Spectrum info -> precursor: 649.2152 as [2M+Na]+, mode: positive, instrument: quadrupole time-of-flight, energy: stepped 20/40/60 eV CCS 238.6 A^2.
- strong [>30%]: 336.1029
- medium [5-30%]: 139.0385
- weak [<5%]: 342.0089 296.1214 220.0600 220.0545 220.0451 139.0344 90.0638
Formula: C15H17F2NO4
Smiles: O=C(O)CCN(Cc1cccc(F)c1F)C(=O)C1CCCO1
